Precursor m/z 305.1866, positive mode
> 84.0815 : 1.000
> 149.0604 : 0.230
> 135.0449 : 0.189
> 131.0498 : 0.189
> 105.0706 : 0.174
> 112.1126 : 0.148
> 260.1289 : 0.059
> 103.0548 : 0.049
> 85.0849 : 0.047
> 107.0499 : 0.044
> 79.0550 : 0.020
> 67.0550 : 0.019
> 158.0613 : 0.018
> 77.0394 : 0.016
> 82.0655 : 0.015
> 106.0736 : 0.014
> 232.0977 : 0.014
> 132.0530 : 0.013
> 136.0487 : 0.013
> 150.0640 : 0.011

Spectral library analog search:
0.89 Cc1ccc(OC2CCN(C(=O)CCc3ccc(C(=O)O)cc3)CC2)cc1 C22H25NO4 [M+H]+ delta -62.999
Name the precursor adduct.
[M+H]+
Candidate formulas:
C17H24N2O3 (+2.1 ppm), C12H25ClN6O (+4.9 ppm), C15H21FN6 (-6.1 ppm), C17H24F4 (-6.9 ppm); 15 CHNOPSFCl formulas within 10 ppm
Which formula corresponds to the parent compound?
C17H24N2O3
Any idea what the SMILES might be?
c1(CCC(=O)NC2(CN(C)C)CCC2)ccc(C(=O)O)cc1
Instrument:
Bruker timsTOF Pro 2
Which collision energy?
40 eV
Collision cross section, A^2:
170.6
